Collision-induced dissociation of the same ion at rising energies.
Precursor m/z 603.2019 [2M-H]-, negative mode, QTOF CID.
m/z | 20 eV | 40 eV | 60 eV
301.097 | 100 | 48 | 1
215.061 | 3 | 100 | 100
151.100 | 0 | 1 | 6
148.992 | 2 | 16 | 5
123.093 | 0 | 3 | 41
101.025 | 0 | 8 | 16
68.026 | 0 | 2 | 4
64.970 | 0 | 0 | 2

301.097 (C11H17N4O4S-) is most intense at low collision energy but is overtaken by 215.061 (C7H11N4O2S-) at high collision energy.
Determine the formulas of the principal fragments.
301.097 C11H17N4O4S-, 215.061 C7H11N4O2S-, 148.992 C4H5O4S-, 123.093 C7H11N2-
Candidate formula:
C11H18N4O4S
Which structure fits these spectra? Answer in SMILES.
O=C(O)CCCS(=O)(=O)N1CCCC(n2ccnn2)C1
